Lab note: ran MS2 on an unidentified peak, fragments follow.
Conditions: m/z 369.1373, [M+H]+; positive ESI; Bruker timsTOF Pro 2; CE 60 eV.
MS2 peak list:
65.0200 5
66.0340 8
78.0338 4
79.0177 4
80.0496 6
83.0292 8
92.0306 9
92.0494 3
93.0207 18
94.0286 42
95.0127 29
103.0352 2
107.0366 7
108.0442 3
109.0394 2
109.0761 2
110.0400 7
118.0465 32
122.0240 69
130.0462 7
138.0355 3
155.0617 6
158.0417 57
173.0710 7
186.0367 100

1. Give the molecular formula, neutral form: C16H18F2N4O4
2. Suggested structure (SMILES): Cc1noc(C2(NC(=O)c3ccc(OCC(F)F)nc3)CCOCC2)n1
